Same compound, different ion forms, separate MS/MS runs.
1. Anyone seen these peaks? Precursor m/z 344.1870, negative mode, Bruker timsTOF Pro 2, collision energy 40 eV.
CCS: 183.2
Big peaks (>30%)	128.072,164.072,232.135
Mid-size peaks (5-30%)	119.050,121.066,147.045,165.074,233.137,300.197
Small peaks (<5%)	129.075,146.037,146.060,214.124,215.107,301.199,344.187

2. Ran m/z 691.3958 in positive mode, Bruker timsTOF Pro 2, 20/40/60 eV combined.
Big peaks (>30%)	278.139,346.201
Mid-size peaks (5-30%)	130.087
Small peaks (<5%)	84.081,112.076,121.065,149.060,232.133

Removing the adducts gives 345.1943 from 344.1870 as [M-H]-, 345.1943 from 691.3958 as [2M+H]+.
formula: C20H27NO4
fragments: from the [2M+H]+ precursor, 346.201 C20H28NO4+, 278.139 C15H20NO4+, 149.060 C9H9O2+, 130.087 C6H12NO2+, 112.076 C6H10NO+
smiles: CC1(C(=O)O)CCN(C(=O)CCc2cccc(OC3CCCC3)c2)C1
